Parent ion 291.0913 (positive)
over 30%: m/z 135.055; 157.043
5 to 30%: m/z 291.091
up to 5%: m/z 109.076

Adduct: [M+H]+
Formula: C13H14N4O2S
Fragments: 157.043 C6H9N2OS+; 135.055 C7H7N2O+
Smiles: O=C(NCc1cccnc1)Nc1nc2c(s1)COCC2
Instrument: Orbitrap ID-X
Collision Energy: NCE 15%
